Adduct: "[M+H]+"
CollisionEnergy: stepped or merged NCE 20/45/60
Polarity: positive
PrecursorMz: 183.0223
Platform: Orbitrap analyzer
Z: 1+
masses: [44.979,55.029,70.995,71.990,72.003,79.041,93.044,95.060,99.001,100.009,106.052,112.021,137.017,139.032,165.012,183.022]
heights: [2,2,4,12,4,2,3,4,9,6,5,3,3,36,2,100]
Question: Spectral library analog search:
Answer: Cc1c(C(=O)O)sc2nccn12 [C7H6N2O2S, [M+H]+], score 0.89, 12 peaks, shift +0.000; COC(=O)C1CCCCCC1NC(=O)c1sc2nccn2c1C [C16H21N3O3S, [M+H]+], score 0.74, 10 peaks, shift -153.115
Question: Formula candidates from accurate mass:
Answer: C7H6N2O2S (+0.1 ppm), C6H8ClFO3 (+2.3 ppm), C7H3F5 (-2.6 ppm), C5H8FO4P (+3.3 ppm)
Question: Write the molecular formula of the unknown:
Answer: C7H6N2O2S
Question: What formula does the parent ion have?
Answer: C7H7N2O2S+
Question: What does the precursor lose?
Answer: CO2 (carbon dioxide) to 139.032
Question: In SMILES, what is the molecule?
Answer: Cc1csc2ncc(C(=O)O)n12
